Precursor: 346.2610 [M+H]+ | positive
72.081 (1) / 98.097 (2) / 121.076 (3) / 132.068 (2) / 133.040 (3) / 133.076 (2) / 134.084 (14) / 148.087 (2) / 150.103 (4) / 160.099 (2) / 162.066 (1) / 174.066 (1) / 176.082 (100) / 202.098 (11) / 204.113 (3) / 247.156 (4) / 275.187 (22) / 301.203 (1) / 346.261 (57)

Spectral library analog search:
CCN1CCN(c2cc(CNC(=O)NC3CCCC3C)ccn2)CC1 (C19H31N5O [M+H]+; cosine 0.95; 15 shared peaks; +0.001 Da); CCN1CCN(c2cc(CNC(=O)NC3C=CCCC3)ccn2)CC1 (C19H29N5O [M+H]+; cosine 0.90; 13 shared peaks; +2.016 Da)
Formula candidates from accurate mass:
C19H31N5O (+2.5 ppm), C19H39NS2 (+3.9 ppm), C14H31F4N5 (+6.3 ppm); 8 CHNOPSFCl formulas within 10 ppm
Candidate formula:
C19H31N5O
Output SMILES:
CCN1CCN(c2cc(CNC(=O)NCCC3CCC3)ccn2)CC1
Identify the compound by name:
3-(2-cyclobutylethyl)-1-{[2-(4-ethylpiperazin-1-yl)pyridin-4-yl]methyl}urea
MS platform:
Bruker timsTOF Pro 2
Collision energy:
stepped 20/40/60 eV
CCS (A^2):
195.5
